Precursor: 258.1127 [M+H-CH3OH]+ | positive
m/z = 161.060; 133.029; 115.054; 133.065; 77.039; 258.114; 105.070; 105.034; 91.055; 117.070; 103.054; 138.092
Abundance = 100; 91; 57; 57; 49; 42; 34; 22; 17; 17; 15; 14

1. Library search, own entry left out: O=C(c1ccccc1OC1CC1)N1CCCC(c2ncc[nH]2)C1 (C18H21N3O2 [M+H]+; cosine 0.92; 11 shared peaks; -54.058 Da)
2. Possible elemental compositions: C16H19NO4 (+0.8 ppm), C14H21F2NOS (+1.5 ppm), C9H19N7O2S (-1.6 ppm), C17H20FNS (+5.5 ppm), C10H21F2NO6 (-7.1 ppm); 21 CHNOPSFCl formulas within 10 ppm
3. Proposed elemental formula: C16H19NO4
4. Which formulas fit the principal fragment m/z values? 161.060 C10H9O2+, 133.065 C9H9O+, 133.029 C8H5O2+, 115.054 C9H7+, 77.039 C6H5+
5. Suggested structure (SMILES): C1CC1(CNC(=O)c1ccccc1OC1CC1)C(=O)OC
6. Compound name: methyl 1-{[(2-cyclopropoxyphenyl)formamido]methyl}cyclopropane-1-carboxylate
7. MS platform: Bruker timsTOF Pro 2
8. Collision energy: stepped 20/40/60 eV
9. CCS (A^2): 157.5
